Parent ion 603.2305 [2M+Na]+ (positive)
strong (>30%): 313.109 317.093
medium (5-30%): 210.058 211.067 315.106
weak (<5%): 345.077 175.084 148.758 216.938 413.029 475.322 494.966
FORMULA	C14H18N4OS
NAME	2-ethyl-5-{2-[(1H-pyrazol-1-yl)methyl]pyrrolidine-1-carbonyl}-1,3-thiazole
SMILES	O=C(c1cnc(CC)s1)N1CCCC1Cn1cccn1
INSTRUMENT	Bruker timsTOF Pro 2
COLLISION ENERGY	60 eV
CCS	237.1
